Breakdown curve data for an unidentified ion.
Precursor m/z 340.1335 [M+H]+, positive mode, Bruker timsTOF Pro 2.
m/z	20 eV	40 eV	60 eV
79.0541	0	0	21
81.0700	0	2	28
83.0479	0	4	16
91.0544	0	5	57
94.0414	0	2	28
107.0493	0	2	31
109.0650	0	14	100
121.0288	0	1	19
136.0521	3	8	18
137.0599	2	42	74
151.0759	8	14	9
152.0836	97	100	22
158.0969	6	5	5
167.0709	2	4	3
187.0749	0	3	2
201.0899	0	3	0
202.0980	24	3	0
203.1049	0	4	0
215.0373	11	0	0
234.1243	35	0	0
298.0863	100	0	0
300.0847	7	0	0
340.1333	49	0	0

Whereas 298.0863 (C12H16N3O4S+) is the most intense fragment under gentle conditions, 109.0650 (C7H9O+) prevails under harsh ones.
Fragments	298.0863 C12H16N3O4S+; 215.0373 C9H11O4S+; 151.0759 C9H11O2+; 137.0599 C8H9O2+; 109.0650 C7H9O+; 107.0493 C7H7O+; 91.0544 C7H7+
Formula	C15H21N3O4S
Smiles	COc1cc(C)c(S(=O)(=O)Nc2ccnn2C(C)C)cc1OC
Name	4,5-dimethoxy-2-methyl-N-[1-(propan-2-yl)-1H-pyrazol-5-yl]benzene-1-sulfonamide
